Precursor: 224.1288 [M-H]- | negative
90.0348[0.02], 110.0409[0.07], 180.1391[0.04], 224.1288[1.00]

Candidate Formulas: C10H21F2NS (-0.9 ppm), C12H19NO3 (-1.9 ppm), C7H20ClN5O (+1.9 ppm), C6H20N5O2P (+2.7 ppm)
Formula: C12H19NO3
Smiles: CC1CCC(N2CC(C(=O)O)CC2=O)CC1
Name: 1-(4-methylcyclohexyl)-5-oxopyrrolidine-3-carboxylic acid
Instrument: Orbitrap ID-X, MSn scans merged into one pseudo-MS2
Collision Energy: merged NCE 20/40/45/60
